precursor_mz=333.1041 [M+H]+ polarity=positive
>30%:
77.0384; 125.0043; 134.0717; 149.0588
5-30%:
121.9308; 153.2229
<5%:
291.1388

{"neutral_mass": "332.0961", "formula": "C14H21ClN2O3S", "smiles": "CN(CCc1ccc(Cl)cc1)C(=O)CCS(=O)(=O)N(C)C", "instrument": "Bruker timsTOF Pro 2", "collision_energy": "20/40/60 eV combined", "ccs": "243.2"}
